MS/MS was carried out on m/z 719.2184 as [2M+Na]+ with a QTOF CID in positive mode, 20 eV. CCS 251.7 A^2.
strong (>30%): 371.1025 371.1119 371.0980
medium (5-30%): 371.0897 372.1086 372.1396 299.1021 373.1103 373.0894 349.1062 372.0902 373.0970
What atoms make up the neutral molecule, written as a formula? C17H20N2O4S. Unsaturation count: 9.
